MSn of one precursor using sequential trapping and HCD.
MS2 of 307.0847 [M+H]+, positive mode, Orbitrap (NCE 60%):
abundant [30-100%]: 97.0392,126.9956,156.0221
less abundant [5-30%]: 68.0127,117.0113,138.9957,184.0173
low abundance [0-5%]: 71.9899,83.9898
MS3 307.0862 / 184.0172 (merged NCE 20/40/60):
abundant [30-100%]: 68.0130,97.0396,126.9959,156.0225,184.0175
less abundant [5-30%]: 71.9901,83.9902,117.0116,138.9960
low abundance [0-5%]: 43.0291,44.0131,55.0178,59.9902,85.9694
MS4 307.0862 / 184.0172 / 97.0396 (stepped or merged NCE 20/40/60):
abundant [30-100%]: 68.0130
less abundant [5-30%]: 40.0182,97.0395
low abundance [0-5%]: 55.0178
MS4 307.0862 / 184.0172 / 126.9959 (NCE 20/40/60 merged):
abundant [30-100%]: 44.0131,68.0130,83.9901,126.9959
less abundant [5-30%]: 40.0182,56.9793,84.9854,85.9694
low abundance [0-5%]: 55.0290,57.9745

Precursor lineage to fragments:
C13H15N4O3S+, minus C7H9NO gives C6H6N3O2S+, minus C2HNOS gives C4H5N2O+
C13H15N4O3S+, minus C7H9NO gives C6H6N3O2S+, minus C2H3NO gives C4H3N2OS+
FORMULA	C13H14N4O3S
SMILES	COc1cccc(NC(=O)CSc2nc(=O)cc(N)[nH]2)c1
